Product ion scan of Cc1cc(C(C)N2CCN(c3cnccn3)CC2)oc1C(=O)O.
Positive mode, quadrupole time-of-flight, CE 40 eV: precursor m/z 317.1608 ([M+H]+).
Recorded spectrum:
(77.039, 11)(C6H5+)  (79.055, 9)(C6H7+)  (81.071, 2)(C6H9+)  (97.065, 2)(C6H9O+)  (107.050, 33)(C7H7O+)  (109.066, 3)(C7H9O+)  (122.072, 10)(C6H8N3+)  (125.060, 4)(C7H9O2+)  (153.055, 100)(C8H9O3+)  (165.114, 6)(C8H13N4+)
CCS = 173.1
